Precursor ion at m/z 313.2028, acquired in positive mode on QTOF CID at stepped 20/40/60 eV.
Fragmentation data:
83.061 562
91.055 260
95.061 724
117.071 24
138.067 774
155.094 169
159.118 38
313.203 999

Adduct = [M+H]+
Formula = C18H24N4O
Smiles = Cn1nccc1CNC(=O)NC1(Cc2ccccc2)CCCC1
Name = 1-(1-benzylcyclopentyl)-3-[(1-methyl-1H-pyrazol-5-yl)methyl]urea
